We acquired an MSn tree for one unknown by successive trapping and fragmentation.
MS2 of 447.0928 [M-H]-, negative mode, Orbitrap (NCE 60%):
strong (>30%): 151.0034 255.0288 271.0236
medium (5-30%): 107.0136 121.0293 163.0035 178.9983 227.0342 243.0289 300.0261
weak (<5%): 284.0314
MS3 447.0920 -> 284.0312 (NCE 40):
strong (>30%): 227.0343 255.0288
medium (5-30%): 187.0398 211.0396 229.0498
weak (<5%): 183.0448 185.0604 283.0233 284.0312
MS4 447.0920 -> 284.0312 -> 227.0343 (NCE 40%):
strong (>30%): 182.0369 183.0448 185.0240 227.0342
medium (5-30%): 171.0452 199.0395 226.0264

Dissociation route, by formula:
C21H19O11- -(C6H11O5)-> C15H8O6-
formula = C21H20O11
class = Flavonoids / Flavonoid glycosides
np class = Shikimates and Phenylpropanoids > Flavonoids
smiles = O(c1c(-c2ccc(O)c(O)c2)oc2cc(O)cc(O)c2c1=O)C1OC(C)C(O)C(O)C1O
name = quercitrin
reported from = Hypericum perforatum, Malus pumila, Malus domestica, Hypericum maculatum and others
